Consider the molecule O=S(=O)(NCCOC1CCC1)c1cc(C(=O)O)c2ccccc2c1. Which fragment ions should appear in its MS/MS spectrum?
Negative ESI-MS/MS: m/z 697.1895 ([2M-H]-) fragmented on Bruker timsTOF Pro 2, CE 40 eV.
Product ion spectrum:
BEGIN PEAKS
348.0906 <100>
304.1010 <75>
250.0543 <82>
178.0540 <5>
END PEAKS
